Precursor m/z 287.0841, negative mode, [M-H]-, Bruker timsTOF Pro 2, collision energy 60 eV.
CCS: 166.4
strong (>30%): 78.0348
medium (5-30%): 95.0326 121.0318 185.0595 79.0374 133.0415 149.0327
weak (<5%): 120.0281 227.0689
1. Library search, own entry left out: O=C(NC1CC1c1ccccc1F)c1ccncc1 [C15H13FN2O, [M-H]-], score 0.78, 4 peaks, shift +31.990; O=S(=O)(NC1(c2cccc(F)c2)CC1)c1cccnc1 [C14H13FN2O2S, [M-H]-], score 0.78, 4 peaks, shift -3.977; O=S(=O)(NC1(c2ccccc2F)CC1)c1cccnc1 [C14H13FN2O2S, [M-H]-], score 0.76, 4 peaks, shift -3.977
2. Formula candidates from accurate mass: C15H13FN2O3 (+1.2 ppm), C7H18ClFN6OS (-7.5 ppm), C9H18ClFN2O5 (+8.8 ppm); 48 CHNOPSFCl formulas within 10 ppm
3. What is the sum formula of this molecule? C15H13FN2O3
4. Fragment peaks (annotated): 149.0327 C7H5N2O2-, 78.0348 C5H4N-
5. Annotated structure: C(=O)(O)c1cc(C(=O)NC(C)c2ccc(F)cc2)ccn1
